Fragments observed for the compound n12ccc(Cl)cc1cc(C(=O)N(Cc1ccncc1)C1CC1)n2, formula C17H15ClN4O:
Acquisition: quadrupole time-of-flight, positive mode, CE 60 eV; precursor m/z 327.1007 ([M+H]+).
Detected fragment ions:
strong (>30%): 93.058 106.066 123.996 151.006
medium (5-30%): 80.050 107.064 119.062 133.077
CCS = 183.1
